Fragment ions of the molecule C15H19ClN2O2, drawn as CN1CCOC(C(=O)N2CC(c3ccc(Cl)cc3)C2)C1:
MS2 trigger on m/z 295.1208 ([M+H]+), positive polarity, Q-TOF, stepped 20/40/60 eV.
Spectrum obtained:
(70.0652, 19)[C4H8N+]  (72.0806, 9)[C4H10N+]  (100.0761, 77)[C5H10NO+]  (115.0547, 3)[C9H7+]  (116.0618, 3)[C9H8+]
(125.0157, 15)[C7H6Cl+]  (151.0314, 3)[C9H8Cl+]  (168.0577, 4)[C9H11ClN+]  (295.1213, 100)[C15H20ClN2O2+]
